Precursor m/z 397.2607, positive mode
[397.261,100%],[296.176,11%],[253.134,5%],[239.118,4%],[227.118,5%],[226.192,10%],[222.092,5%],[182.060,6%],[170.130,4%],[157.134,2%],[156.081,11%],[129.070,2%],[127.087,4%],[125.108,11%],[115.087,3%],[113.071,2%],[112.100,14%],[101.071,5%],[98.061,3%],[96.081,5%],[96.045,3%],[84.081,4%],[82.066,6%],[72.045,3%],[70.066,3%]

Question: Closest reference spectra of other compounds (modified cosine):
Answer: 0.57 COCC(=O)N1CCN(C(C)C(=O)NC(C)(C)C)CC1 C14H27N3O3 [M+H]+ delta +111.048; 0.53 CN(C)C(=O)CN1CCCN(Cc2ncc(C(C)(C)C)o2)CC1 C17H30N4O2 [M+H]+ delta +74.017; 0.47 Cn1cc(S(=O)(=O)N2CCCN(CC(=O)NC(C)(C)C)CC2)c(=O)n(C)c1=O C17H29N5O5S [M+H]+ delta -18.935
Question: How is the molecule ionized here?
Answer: [M+H]+
Question: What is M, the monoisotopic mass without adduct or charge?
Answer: 396.2525
Question: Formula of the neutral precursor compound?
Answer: C23H32N4O2
Question: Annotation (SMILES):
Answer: CC(C)(C)NC(=O)CN1CCCN(CC(=O)Nc2cccc3ccccc23)CC1
Question: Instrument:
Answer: Bruker timsTOF Pro 2
Question: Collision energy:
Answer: stepped 20/40/60 eV
Question: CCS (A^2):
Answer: 201.7
